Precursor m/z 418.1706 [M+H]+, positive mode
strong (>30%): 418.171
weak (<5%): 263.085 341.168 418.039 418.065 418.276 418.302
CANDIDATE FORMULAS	C20H24FN5O2S (-0.4 ppm), C14H23F4N5O5 (-0.5 ppm), C15H19F4N9O (-3.7 ppm), C25H21F2N3O (-4.7 ppm); 63 CHNOPSFCl formulas within 5 ppm
FORMULA	C20H24FN5O2S
SMILES	CCc1ncnc(N(C)CC2CCN(C3=NS(=O)(=O)c4ccccc43)CC2)c1F
INSTRUMENT	Orbitrap ID-X
COLLISION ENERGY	20% (normalized)
